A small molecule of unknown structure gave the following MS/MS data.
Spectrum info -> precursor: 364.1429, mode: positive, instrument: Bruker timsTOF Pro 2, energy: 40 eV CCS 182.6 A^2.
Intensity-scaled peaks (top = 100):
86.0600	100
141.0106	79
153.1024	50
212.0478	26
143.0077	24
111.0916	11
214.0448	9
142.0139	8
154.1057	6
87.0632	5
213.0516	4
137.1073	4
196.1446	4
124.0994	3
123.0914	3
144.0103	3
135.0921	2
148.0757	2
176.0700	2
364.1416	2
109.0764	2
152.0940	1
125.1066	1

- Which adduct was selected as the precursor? [M+H]+
- Neutral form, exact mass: 363.1350
- Report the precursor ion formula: C18H23ClN3O3+
- Note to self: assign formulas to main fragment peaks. 212.0478 C10H11ClNO2+, 153.1024 C8H13N2O+, 141.0106 C7H6ClO+, 111.0916 C6H11N2+, 86.0600 C4H8NO+
- Interpret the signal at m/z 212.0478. C10H11ClNO2+
- The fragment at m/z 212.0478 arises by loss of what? C8H12N2O
- Elemental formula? C18H22ClN3O3
- Double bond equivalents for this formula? 9
- Which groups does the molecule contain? amide, phenol, benzene ring, morpholine, pyrazole, aryl chloride
- Structure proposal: Cc1nn(C)c(C)c1C1COCCN1C(=O)Cc1ccc(O)cc1Cl
